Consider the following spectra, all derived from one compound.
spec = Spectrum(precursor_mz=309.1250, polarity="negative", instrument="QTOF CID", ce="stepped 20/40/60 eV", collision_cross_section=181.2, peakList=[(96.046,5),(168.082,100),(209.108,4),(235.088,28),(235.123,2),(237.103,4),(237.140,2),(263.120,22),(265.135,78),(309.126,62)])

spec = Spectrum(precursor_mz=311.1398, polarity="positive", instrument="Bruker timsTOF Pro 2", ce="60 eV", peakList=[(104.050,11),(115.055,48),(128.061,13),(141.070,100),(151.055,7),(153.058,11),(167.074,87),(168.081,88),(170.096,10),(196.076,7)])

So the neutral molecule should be 310.1323 from 309.1250 as [M-H]-; 310.1325 from 311.1398 as [M+H]+.
1. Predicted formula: C18H18N2O3
2. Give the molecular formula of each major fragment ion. from the [M+H]+ precursor, 170.096 C12H12N+, 168.081 C12H10N+, 167.074 C12H9N+, 153.058 C11H7N+, 104.050 C7H6N+
3. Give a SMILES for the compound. Cc1nc(-c2ccccc2)ccc1C(=O)N1CCCC1C(=O)O
